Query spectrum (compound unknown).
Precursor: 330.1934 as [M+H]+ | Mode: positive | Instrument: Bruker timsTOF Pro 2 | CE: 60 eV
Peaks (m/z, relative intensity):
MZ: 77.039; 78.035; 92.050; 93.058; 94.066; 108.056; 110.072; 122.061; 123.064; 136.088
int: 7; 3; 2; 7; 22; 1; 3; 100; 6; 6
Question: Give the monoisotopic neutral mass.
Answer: 329.1852
Question: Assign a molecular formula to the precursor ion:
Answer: C17H24N5O2+
Question: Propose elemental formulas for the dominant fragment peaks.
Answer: 136.088 C7H10N3+; 122.061 C7H8NO+; 94.066 C6H8N+; 93.058 C6H7N+; 77.039 C6H5+
Question: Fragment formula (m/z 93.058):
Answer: C6H7N+
Question: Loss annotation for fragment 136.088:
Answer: C10H14N2O2
Question: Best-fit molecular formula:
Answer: C17H23N5O2
Question: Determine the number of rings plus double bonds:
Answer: 9
Question: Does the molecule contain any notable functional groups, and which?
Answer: amide, methoxy, pyrrolidine
Question: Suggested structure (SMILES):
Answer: COC1CC(c2nnc3n2CCC3)N(C(=O)c2c(C)ccn2C)C1
